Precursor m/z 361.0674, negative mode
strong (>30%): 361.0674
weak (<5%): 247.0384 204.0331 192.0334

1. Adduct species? [M-H]-
2. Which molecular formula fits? C17H13ClF2N4O
3. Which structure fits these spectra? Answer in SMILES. O=C(NCCc1nc(-c2ccc(Cl)cc2)n[nH]1)c1cc(F)cc(F)c1
4. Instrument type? Orbitrap ID-X
5. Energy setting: NCE 20
